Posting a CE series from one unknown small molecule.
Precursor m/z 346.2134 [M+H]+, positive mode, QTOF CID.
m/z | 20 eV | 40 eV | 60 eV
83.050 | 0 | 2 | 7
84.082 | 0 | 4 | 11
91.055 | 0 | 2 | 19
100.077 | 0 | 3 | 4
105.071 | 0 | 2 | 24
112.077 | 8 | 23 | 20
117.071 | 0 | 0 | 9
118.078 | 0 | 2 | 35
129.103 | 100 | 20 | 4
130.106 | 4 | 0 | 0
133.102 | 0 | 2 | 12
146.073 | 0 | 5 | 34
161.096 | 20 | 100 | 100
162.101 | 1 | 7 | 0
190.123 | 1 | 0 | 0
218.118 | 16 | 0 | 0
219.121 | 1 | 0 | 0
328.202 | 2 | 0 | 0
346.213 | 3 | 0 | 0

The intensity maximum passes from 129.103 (C6H13N2O+) at low energy to 161.096 (C11H13O+) at high energy.
{"fragments": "218.118 C13H16NO2+; 161.096 C11H13O+; 146.073 C8H8N3+; 133.102 C10H13+; 129.103 C6H13N2O+; 118.078 C9H10+; 112.077 C6H10NO+; 84.082 C5H10N+", "formula": "C19H27N3O3", "smiles": "CC1CN(C(=O)CNC(=O)c2ccc(C(C)(C)C)cc2)CC1C(N)=O"}
